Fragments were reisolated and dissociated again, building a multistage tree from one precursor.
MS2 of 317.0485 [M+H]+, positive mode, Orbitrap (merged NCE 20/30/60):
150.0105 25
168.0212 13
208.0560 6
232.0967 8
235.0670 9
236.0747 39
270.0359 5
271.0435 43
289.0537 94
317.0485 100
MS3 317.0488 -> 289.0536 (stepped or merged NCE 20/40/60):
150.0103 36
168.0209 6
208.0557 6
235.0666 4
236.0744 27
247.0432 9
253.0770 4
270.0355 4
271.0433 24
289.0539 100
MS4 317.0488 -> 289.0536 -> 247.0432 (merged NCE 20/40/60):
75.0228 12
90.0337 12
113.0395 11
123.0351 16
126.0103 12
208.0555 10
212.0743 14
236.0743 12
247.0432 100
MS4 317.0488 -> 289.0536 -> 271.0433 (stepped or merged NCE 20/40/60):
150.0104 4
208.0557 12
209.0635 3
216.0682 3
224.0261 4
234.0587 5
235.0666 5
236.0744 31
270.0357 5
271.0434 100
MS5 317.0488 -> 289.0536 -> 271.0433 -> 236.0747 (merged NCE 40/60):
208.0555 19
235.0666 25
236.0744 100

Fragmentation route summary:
C16H11ClFN2O2+ -(CO)-> C15H11ClFN2O+ -(C2H2O)-> C13H9ClFN2+
C16H11ClFN2O2+ -(CO)-> C15H11ClFN2O+ -(H2O)-> C15H9ClFN2+ -(Cl)-> C15H9FN2+
Give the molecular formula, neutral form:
C16H10ClFN2O2
Top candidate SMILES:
O=C(O)c1cc(Nc2ccc(F)cc2)c2cccc(Cl)c2n1
